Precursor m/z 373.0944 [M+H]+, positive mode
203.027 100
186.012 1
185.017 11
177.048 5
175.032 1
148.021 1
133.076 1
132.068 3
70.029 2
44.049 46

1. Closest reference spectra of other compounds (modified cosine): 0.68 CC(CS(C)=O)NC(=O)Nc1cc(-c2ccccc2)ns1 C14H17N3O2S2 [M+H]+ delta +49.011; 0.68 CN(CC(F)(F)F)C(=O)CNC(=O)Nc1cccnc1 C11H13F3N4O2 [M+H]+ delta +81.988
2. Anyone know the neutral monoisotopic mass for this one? 372.0868
3. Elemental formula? C15H15F3N4O2S
4. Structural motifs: amide, urea, benzene ring, trifluoromethyl
5. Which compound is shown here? 2-{[(3-phenyl-1,2-thiazol-4-yl)carbamoyl]amino}-N-(2,2,2-trifluoroethyl)propanamide
6. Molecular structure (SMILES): CC(NC(=O)Nc1csnc1-c1ccccc1)C(=O)NCC(F)(F)F
7. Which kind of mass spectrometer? Orbitrap ID-X
8. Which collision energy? NCE 60
